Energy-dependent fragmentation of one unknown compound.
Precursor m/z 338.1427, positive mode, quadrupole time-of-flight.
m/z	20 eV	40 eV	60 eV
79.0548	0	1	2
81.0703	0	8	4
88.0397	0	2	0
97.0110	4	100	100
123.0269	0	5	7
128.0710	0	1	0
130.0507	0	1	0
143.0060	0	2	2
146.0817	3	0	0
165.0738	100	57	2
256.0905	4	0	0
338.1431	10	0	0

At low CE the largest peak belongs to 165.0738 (C10H13S+); by high CE, 97.0110 (C5H5S+) is largest.
1. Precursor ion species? [M+H]+
2. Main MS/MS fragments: 165.0738 C10H13S+; 97.0110 C5H5S+
3. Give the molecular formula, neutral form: C17H23NO4S
4. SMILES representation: O=C(O)CC1CN(C(=O)C2(c3cccs3)CCCCC2)CCO1
5. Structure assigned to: 2-{4-[1-(thiophen-2-yl)cyclohexanecarbonyl]morpholin-2-yl}acetic acid
